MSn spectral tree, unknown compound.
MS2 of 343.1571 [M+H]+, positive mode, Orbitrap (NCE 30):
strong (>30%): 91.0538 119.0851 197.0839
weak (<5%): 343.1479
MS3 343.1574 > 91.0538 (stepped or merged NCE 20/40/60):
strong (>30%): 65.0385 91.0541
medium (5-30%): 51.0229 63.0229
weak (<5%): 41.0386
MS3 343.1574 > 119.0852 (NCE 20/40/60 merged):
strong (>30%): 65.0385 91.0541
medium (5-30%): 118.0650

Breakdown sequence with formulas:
C20H24ClN2O+ -(C13H17ClN2O)-> C7H7+
C20H24ClN2O+ -(C11H13ClN2O)-> C9H11+
What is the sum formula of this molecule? C20H23ClN2O
Best-matching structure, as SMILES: CCC(C(=O)N1CCN(c2cccc(Cl)c2)CC1)c1ccccc1
